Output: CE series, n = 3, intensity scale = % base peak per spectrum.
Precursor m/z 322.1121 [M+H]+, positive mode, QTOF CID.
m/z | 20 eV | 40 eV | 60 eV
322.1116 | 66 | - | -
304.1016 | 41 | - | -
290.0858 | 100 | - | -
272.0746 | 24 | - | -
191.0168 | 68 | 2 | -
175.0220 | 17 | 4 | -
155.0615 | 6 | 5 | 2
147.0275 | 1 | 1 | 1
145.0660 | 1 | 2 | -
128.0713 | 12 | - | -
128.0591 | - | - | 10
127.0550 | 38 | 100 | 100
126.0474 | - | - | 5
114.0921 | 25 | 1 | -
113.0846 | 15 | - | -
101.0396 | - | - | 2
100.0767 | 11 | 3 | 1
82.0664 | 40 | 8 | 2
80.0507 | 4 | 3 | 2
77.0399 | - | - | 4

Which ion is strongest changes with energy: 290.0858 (C15H16NO3S+) at the low end, 127.0550 (C10H7+) at the high end.
{"fragments": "304.1016 C16H18NO3S+; 290.0858 C15H16NO3S+; 272.0746 C15H14NO2S+; 191.0168 C10H7O2S+; 175.0220 C10H7OS+; 128.0713 C6H10NO2+; 127.0550 C10H7+; 114.0921 C6H12NO+", "formula": "C16H19NO4S", "smiles": "COC1CC(CO)N(S(=O)(=O)c2ccc3ccccc3c2)C1"}
